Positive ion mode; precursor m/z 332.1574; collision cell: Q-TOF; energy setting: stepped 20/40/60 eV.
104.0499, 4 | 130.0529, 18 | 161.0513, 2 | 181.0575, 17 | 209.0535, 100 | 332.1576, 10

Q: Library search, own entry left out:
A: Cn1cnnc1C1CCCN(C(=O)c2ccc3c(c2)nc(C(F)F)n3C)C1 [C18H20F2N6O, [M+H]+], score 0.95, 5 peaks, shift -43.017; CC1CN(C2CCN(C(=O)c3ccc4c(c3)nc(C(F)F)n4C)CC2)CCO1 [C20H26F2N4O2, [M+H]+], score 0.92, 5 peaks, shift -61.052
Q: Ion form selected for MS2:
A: [M+H-H2O]+
Q: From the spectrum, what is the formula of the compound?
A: C18H21F2N3O2
Q: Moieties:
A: amide; alcohol; benzene ring; piperidine; imidazole
Q: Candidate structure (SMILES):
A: Cn1c(C(F)F)nc2cc(C(=O)N3CCCC(O)(C4CC4)C3)ccc21
Q: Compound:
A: 3-cyclopropyl-1-[2-(difluoromethyl)-1-methyl-1H-1,3-benzodiazole-5-carbonyl]piperidin-3-ol
